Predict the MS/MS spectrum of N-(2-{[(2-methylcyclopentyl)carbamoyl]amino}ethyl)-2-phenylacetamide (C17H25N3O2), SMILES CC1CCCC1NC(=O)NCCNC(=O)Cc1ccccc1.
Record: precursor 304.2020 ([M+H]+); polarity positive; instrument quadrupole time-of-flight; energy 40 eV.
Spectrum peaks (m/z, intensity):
strong (>30%): 91.055 [C7H7+] 162.092 [C10H12NO+]
medium (5-30%): 87.056 [C3H7N2O+]
Ion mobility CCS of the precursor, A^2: 265.5
